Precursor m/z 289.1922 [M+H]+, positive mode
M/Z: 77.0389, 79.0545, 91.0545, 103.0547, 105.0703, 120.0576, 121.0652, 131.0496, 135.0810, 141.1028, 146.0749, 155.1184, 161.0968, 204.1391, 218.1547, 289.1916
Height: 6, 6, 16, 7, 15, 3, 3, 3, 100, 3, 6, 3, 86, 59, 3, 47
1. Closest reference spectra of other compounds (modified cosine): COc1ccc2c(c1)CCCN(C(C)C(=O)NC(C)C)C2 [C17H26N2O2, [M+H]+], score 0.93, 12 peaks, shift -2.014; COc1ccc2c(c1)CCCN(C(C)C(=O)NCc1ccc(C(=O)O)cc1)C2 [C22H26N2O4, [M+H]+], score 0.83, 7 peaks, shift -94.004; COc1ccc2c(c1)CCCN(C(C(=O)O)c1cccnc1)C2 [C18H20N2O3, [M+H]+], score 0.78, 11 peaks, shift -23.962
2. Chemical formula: C17H24N2O2
3. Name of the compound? 2-(7-methoxy-2,3,4,5-tetrahydro-1H-2-benzazepin-2-yl)-N-(prop-2-en-1-yl)propanamide
4. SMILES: c1c(OC)ccc2c1CCCN(C(C)C(=O)NCC=C)C2
5. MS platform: Bruker timsTOF Pro 2
6. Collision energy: stepped 20/40/60 eV
